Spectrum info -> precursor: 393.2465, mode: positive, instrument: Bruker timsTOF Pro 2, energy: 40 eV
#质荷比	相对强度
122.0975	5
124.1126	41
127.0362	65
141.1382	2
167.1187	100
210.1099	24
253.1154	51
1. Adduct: [M+H]+
2. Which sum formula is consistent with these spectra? C21H30F2N4O
3. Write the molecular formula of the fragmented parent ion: C21H31F2N4O+
4. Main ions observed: 253.1154 C13H15F2N2O+, 167.1187 C9H15N2O+, 127.0362 C7H5F2+
5. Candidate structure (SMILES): O=C(NC1CCN(Cc2ccc(F)c(F)c2)CC1)NC1CCN(C2CC2)CC1
